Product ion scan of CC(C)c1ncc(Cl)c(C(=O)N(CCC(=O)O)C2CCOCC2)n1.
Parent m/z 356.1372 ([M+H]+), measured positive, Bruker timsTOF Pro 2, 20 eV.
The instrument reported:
strong (>30%): 272.0801 254.0695
medium (5-30%): 356.1379 338.1280 284.0805 212.0597 200.0591 182.0488 85.0659
weak (<5%): 296.1169 284.1178 266.1064
